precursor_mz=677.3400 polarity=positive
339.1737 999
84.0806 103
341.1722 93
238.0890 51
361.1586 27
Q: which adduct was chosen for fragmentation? [2M+H]+. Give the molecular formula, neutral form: C17H26N2O3S. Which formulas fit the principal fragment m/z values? 339.1737 C17H27N2O3S+; 238.0890 C12H16NO2S+; 84.0806 C5H10N+. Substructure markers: 84.0806 = tetrahydropyridinium (piperidine type). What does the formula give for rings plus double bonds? 6. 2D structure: CC(C)CC(=O)NCc1cccc(S(=O)(=O)N2CCCCC2)c1. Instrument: Bruker timsTOF Pro 2. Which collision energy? stepped 20/40/60 eV. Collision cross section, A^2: 254.9.
